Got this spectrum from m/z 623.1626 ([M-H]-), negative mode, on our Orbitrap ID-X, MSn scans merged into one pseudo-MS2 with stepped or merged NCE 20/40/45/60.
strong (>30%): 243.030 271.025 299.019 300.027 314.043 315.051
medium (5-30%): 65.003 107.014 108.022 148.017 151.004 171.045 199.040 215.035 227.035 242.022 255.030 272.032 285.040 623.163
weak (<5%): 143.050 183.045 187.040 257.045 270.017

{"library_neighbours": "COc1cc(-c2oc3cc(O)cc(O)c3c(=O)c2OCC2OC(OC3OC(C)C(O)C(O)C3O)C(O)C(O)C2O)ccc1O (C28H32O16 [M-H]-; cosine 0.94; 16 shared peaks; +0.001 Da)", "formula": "C28H32O16", "precursor_ion": "C28H31O16-", "fragments": "315.051 C16H11O7-; 314.043 C16H10O7-; 300.027 C15H8O7-; 299.019 C15H7O7-; 285.040 C15H9O6-; 271.025 C14H7O6-; 255.030 C14H7O5-; 151.004 C7H3O4-", "diagnostic_ions": "151.004 = flavonoid A-ring RDA ion (1,3A-)", "np_class": "Shikimates and Phenylpropanoids > Flavonoids", "smiles": "COc1cc(-c2oc3cc(O)cc(O)c3c(=O)c2OC2OC(COC3OC(C)C(O)C(O)C3O)C(O)C(O)C2O)ccc1O"}
